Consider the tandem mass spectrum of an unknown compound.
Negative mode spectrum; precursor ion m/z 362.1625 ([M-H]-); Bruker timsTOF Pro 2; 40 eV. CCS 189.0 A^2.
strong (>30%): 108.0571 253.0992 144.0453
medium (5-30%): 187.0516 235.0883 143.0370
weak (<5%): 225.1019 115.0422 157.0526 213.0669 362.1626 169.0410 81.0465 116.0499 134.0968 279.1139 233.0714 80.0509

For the [M-H]- case the neutral comes to 362.1625 + 1.0073 = 363.1698 Da.
Got 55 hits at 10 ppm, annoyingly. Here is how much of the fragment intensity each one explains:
C11H23FN9O2P +0.4 ppm, 99%
C20H21N5O2 +0.7 ppm, 100%
C17H25ClF3N3 +2.4 ppm, 99%
C17H22FN5O3 -2.5 ppm, 99%
C15H22ClN9 +3.0 ppm, 99%
The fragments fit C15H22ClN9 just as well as C20H21N5O2, but the true formula is C20H21N5O2 (+0.7 ppm, RDBE 13).
Sub-formulas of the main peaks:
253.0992 C15H13N2O2-, loss of C5H7N3
235.0883 C15H11N2O-, loss of C5H9N3O
225.1019 C14H13N2O-, loss of C6H7N3O
187.0516 C10H7N2O2-, loss of C10H13N3
144.0453 C9H6NO-, loss of C11H14N4O
115.0422 C8H5N-, loss of C12H15N4O2
108.0571 C5H6N3-, loss of C15H14N2O2
Q: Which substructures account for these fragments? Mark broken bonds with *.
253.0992 *CC1CCCN1C(=O)c1cc2ccccc2[nH]c1=O
187.0516 *N(*)C(=O)c1cc2ccccc2[nH]c1=O
144.0453 *c1cc2ccccc2[nH]c1=O
108.0571 *n1cc(C2CC2)nn1
Structure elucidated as O=C(c1cc2ccccc2[nH]c1=O)N1CCCC1Cn1cc(C2CC2)nn1; its formula is C20H21N5O2.
